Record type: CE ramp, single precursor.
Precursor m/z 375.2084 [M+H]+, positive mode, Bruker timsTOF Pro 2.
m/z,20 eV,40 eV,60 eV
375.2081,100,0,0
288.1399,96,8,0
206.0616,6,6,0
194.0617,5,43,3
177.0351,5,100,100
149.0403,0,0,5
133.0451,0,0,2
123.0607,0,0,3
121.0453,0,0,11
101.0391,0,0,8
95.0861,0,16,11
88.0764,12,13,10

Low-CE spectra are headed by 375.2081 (C21H28FN2O3+); high-CE spectra are headed by 177.0351 (C10H6FO2+).
What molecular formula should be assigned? C21H27FN2O3. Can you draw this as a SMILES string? Cc1c(C(=O)NCC2(N3CCOCC3)CCCCC2)oc2c(F)cccc12.
